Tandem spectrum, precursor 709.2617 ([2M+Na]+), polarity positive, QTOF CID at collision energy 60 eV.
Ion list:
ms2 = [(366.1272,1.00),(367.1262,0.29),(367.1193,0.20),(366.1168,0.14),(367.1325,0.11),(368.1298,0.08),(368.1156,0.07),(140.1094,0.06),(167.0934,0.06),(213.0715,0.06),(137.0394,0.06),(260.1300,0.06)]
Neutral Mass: 343.1354
Precursor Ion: C36H42N6NaO4S2+
Formula: C18H21N3O2S
Rdbe: 10
Groups: amide; urea; benzene ring; thiophene
Name: N-methyl-4-({[(4,5,6,7-tetrahydro-1-benzothiophen-4-yl)carbamoyl]amino}methyl)benzamide
Smiles: O=C(NCc1ccc(C(=O)NC)cc1)NC1CCCc2sccc21
